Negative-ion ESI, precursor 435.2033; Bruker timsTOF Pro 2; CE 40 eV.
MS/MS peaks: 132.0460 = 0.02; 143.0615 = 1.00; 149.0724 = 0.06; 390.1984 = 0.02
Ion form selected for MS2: [M+HCOO]-. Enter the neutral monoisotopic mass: 390.2056. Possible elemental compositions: C23H26N4O2 (-1.2 ppm), C15H27FN6O5 (+6.2 ppm), C18H32ClFN4S (+7.9 ppm), C18H26N6O4 (+9.1 ppm), C14H31FN2O9 (+9.6 ppm); 74 CHNOPSFCl formulas within 10 ppm. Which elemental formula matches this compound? C23H26N4O2. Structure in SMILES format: O=C(CCc1ccccn1)NC1CC(Cn2ccnc2-c2ccccc2)CC1O.
